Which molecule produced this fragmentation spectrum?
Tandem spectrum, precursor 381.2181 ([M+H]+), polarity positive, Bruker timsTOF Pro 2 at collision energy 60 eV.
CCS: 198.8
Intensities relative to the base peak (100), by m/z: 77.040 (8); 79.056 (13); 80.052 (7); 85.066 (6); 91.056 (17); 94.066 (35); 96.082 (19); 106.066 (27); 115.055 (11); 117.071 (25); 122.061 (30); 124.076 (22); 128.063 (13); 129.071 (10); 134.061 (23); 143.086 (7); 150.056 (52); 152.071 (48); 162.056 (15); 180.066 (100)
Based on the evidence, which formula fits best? C23H28N2O3
SMILES: C1N(C(=O)c2coc(C3CCOCC3)n2)C(c2ccccc2)C12CCCCC2
